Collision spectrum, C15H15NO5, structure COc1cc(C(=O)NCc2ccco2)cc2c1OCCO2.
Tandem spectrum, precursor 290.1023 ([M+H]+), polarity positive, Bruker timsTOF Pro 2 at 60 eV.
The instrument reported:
65.0388   4 C5H5+
77.0389   5 C6H5+
79.0180   4 C5H3O+
79.0548   3 C6H7+
81.0335   100 C5H5O+
94.0050   19
107.0130   41 C6H3O2+
109.0288   25 C6H5O2+
109.0652   2 C7H9O+
137.0239   28 C7H5O3+
165.0552   11 C9H9O3+
193.0486   5 C10H9O4+
CCS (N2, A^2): 166.5
